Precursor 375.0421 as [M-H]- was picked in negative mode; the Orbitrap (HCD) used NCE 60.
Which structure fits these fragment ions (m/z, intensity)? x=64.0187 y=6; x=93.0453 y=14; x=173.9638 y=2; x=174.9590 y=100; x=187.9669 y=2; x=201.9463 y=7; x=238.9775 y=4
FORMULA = C17H14Cl2N4O2
SMILES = COc1c(Cl)cc(NC(=O)c2cnn(-c3ccccn3)c2C)cc1Cl
